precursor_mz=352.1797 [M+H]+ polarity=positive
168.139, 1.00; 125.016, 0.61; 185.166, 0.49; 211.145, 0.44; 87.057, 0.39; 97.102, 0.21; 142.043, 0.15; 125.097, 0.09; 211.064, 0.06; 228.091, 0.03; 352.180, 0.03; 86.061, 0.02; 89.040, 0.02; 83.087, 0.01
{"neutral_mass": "351.1714", "candidate_formulas": "C14H27FN3O4P (+0.3 ppm), C18H26ClN3O2 (+3.0 ppm), C13H26FN5O3S (-4.6 ppm), C12H26F4N3O2P (+7.3 ppm); 40 CHNOPSFCl formulas within 10 ppm", "formula": "C18H26ClN3O2", "fragments": "211.145 C11H19N2O2+, 185.166 C10H21N2O+, 168.139 C10H18NO+, 125.016 C7H6Cl+, 87.057 C3H7N2O+", "diagnostic_ions": "125.016 = chlorobenzyl", "smiles": "O=C(CC1CCCCC1)NCCNC(=O)NCc1ccc(Cl)cc1", "instrument": "Bruker timsTOF Pro 2", "collision_energy": "20/40/60 eV combined", "ccs": "195.1"}
